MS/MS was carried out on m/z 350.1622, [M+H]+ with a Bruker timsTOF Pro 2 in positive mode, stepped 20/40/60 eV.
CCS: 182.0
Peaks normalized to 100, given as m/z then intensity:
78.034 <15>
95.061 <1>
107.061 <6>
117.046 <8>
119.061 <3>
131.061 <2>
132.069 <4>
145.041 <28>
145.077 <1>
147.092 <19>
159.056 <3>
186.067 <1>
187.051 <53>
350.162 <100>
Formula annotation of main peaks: 187.051 C10H7N2O2+, 147.092 C9H11N2+, 145.041 C8H5N2O+
Which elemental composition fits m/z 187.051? C10H7N2O2+
Proposed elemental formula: C19H19N5O2
Propose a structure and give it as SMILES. Cc1onc(-c2ccccn2)c1C(=O)NC1CCN(c2ccccn2)C1
